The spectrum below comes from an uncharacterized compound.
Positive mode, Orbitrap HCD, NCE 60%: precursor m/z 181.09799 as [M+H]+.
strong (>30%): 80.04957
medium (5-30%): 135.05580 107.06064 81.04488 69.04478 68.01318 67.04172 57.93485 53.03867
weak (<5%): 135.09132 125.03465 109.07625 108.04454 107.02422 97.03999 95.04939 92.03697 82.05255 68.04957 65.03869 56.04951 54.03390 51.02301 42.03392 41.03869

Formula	C9H12N2O2
Smiles	CCn1cc(C(=O)O)c(C2CC2)n1
